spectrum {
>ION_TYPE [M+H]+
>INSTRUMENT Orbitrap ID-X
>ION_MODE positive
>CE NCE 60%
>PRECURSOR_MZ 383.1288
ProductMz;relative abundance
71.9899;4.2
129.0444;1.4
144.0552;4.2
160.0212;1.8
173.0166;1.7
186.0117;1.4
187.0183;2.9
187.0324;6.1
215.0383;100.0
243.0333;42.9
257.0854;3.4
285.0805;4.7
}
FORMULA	C18H18N6O2S
SMILES	Cc1cc(NC(=O)CSc2nnc3c4ccccc4n(C(C)C)c3n2)no1
